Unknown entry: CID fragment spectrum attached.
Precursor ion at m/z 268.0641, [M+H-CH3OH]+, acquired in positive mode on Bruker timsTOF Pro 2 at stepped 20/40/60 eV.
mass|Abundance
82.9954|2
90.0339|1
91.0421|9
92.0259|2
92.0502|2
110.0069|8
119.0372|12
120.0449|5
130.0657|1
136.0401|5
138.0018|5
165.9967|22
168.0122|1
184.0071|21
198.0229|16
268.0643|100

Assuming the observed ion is [M+H-CH3OH]+, M is 268.0641 + 31.0189 = 299.0830 Da.
formula_candidates=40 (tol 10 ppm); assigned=C13H17NO5S; error=+1.0 ppm; rdbe=6
Main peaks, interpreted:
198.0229 C8H8NO3S+, loss of C4H6O
184.0071 C7H6NO3S+, loss of C5H8O
165.9967 C7H4NO2S+, loss of C5H10O2
119.0372 C7H5NO+, loss of C5H9O3S
91.0421 C6H5N+, loss of C6H9O4S
Top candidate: methyl 4-[(oxolan-2-yl)methanesulfonamido]benzoate, C13H17NO5S, SMILES c1(C(=O)OC)ccc(NS(=O)(=O)CC2CCCO2)cc1
